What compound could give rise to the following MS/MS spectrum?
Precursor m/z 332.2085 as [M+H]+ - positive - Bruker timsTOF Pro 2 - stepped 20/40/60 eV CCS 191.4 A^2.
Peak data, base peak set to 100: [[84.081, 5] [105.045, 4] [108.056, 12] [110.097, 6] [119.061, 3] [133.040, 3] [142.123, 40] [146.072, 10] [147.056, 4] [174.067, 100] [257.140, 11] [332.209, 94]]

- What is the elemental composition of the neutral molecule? C17H25N5O2
- Identify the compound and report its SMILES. COCCN1CCCC(NC(=O)c2cnc3cc(C)nn3c2C)C1
